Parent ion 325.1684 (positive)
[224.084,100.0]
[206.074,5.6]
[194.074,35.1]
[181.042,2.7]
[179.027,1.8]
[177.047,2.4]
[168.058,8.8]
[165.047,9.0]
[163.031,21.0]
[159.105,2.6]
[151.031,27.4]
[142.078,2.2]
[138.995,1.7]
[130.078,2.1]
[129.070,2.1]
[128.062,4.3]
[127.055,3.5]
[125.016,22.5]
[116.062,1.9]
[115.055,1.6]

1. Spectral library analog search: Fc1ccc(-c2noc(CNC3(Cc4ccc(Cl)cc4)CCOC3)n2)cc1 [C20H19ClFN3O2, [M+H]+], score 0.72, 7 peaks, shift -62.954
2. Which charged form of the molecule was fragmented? [M+H]+
3. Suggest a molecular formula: C17H25ClN2O2
4. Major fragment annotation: 224.084 C12H15ClNO+; 194.074 C11H13ClN+; 151.031 C9H8Cl+
5. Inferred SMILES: CC(C)NC(=O)CCN1CC(CO)C(c2ccc(Cl)cc2)C1
6. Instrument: Bruker timsTOF Pro 2
7. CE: 40 eV
8. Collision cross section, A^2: 185.0
